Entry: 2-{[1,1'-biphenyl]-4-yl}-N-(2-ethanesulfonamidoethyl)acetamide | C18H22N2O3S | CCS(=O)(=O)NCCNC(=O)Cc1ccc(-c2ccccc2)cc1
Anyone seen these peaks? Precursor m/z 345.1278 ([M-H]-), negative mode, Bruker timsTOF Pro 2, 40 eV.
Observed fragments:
#,mz,I,assignment
1,123.0236,100,C2H7N2O2S-
2,151.0548,85,C4H11N2O2S-
3,167.0872,47,C13H11-
4,91.9822,15,CH2NO2S-
5,108.0133,11,C2H6NO2S-
6,64.9713,8,HO2S-
7,193.0658,6,C14H9O-
8,79.9818,5,H2NO2S-
